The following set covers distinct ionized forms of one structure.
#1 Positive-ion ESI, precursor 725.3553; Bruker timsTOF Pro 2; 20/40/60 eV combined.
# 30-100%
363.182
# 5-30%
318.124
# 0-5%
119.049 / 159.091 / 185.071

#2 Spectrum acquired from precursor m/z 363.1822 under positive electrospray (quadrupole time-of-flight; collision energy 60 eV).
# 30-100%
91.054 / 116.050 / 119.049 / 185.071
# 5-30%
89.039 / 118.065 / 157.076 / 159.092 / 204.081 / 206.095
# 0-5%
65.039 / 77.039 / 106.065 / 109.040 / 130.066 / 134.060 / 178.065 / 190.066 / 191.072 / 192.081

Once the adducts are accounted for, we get 362.1740 from 725.3553 as [2M+H]+; 362.1749 from 363.1822 as [M+H]+.
FORMULA: C21H22N4O2
FRAGMENTS: from the [2M+H]+ precursor, 363.182 C21H23N4O2+; 318.124 C19H16N3O2+; 185.071 C11H9N2O+; 159.091 C10H11N2+
SMILES: CCNC(=O)c1cccc(CNC(=O)c2cnc(C)n2-c2ccccc2)c1
